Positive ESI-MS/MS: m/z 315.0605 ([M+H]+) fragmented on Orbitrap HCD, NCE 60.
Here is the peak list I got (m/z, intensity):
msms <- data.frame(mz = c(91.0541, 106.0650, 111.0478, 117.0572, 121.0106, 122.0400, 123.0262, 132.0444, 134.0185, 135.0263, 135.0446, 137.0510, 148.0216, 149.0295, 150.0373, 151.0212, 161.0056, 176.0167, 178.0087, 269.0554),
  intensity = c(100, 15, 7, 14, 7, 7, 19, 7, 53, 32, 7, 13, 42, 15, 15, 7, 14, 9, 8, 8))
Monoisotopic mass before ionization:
314.0525
Which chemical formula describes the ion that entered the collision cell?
C16H12FN2O2S+
What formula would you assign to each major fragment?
269.0554 C15H10FN2S+; 176.0167 C9H6NOS+
Q: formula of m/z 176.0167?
C9H6NOS+
What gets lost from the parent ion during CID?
CH2O2 (formic acid (or H2O + CO)) to 269.0554
Chemical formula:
C16H11FN2O2S
Unsaturation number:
12
Identify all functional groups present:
carboxylic acid, aniline nitrogen, benzene ring, thiazole, aryl fluoride
Translate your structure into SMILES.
c1(Nc2ccccc2F)nc(-c2cccc(C(=O)O)c2)cs1
Compound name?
NF-kappaBeta activator 1
